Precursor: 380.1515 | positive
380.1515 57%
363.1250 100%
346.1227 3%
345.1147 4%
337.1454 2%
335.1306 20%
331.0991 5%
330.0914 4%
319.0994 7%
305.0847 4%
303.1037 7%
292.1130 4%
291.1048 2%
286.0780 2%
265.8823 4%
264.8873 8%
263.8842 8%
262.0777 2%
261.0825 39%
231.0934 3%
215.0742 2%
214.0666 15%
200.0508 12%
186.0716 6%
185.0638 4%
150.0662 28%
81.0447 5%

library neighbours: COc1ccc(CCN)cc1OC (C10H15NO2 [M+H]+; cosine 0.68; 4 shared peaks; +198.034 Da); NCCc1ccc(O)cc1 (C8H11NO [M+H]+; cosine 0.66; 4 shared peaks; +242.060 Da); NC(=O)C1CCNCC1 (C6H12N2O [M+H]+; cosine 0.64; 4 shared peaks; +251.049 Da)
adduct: [M+H]+
candidate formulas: C13H28Cl2FN3O4 (+0.4 ppm), C20H18FN5O2 (-0.6 ppm), C13H23F5N3O2P (-1.5 ppm), C11H24ClF2N5O5 (+2.2 ppm); 48 CHNOPSFCl formulas within 5 ppm
formula: C20H18FN5O2
fragments: 363.1250 C20H16FN4O2+; 335.1306 C19H16FN4O+; 150.0662 C7H8N3O+
class: Phenylpyridines
name: NVP-HSP990
smiles: COc1cccc(-c2cc(F)ccc2C2Cc3nc(N)nc(C)c3C(=O)N2)n1
instrument: Orbitrap ID-X
collision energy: stepped or merged NCE 20/30/60
